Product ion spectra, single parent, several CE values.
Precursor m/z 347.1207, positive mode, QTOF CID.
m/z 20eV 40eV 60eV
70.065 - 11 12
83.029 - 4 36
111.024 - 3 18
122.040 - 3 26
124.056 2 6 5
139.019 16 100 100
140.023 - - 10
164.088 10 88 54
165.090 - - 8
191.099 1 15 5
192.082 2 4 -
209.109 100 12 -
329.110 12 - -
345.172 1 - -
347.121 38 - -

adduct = [M+H]+
fragments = 329.110 C18H15F2N2O2+, 139.019 C7H4FO2+, 122.040 C7H5FN+, 111.024 C6H4FO+, 83.029 C5H4F+, 70.065 C4H8N+
formula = C18H16F2N2O3
smiles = O=C(NC1CCCN(c2ccccc2F)C1=O)c1ccc(O)cc1F
